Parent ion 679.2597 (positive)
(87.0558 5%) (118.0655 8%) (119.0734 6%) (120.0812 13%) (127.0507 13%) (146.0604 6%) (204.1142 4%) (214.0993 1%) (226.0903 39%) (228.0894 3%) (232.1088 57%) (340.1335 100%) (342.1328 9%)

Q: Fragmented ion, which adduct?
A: [2M+H]+
Q: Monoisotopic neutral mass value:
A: 339.1253
Q: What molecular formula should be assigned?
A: C15H21N3O4S
Q: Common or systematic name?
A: 1-[2-({3-[(propane-2-sulfonyl)methyl]phenyl}amino)acetyl]imidazolidin-2-one
Q: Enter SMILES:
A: CC(C)S(=O)(=O)Cc1cccc(NCC(=O)N2CCNC2=O)c1
Q: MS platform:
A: Bruker timsTOF Pro 2
Q: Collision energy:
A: 20/40/60 eV combined
Q: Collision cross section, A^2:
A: 248.5
